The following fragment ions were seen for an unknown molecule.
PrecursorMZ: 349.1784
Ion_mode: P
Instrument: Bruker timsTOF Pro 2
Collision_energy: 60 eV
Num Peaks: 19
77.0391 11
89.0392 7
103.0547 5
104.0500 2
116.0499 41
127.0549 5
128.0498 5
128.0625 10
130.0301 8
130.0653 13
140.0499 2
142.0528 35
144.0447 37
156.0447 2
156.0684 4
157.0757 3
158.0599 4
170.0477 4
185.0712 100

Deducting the [M+H]+ adduct from the precursor gives 349.1784 - 1.0073 = 348.1711 Da.
Formula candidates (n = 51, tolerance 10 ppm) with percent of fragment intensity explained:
C16H21FN6O2 +0.3 ppm, 100%
C17H25N4O2P -1.1 ppm, 100%
C18H25ClN4O -1.6 ppm, 100%
C19H20N6O +3.6 ppm, 97%
C16H24N6OS -6.1 ppm, 97%
Tied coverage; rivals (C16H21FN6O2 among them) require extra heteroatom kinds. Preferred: C19H20N6O, +3.6 ppm, RDBE 13.
Annotated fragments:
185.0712 C11H9N2O+, loss of C8H12N4
156.0684 C10H8N2+, loss of C9H13N4O
142.0528 C9H6N2+, loss of C10H15N4O
128.0498 C9H6N+, loss of C10H15N5O
77.0391 C6H5+, loss of C13H16N6O; phenyl
Each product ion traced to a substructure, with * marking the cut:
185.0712 *C(=O)c1cn(C)nc1-c1ccccc1
156.0684 *c1cn(C)nc1-c1ccccc1
142.0528 *c1cn(*)nc1-c1ccccc1
77.0391 *c1ccccc1
All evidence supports C19H20N6O with the connectivity Cn1cc(C(=O)N2CCN(c3cnccn3)CC2)c(-c2ccccc2)n1.
